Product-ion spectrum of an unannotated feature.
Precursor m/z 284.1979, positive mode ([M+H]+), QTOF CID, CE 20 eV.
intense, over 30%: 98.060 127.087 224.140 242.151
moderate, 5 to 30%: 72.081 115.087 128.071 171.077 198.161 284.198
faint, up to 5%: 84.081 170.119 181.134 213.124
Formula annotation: C14H25N3O3. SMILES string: CC(C)OC(=O)N1CCC(NC(=O)N2CCCC2)CC1.
